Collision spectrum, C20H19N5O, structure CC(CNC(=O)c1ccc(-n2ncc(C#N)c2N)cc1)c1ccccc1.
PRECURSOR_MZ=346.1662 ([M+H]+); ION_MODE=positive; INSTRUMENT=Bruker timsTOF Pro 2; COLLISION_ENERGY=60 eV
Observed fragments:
High (30-100%) | 91.055 [C7H7+] 156.057 [C9H6N3+]
Mid (5-30%) | 118.053 129.046 131.061 141.046 [C9H5N2+] 183.067 [C10H7N4+] 184.076 211.062 [C11H7N4O+]
Low (0-5%) | 90.034 [C6H4N+] 102.035 [C7H4N+] 114.035 [C8H4N+] 117.045 119.061 168.057 [C10H6N3+] 182.059
CCS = 194.0
